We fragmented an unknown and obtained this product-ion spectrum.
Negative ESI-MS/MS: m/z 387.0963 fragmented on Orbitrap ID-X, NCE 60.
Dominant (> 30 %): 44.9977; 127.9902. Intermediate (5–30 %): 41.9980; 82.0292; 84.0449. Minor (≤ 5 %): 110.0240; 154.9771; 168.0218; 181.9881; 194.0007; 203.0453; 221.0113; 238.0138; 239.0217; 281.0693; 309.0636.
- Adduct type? [M+HCOO]-
- Exact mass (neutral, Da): 342.0982
- m/z 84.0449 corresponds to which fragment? C4H6NO-
- Predicted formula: C15H19ClN2O5
- Which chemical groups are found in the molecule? ester, amide, methoxy, pyridine, aryl chloride
- Candidate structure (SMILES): c1(Cl)cc(C(=O)NCCCC(=O)OC)cnc1OC1CCOC1
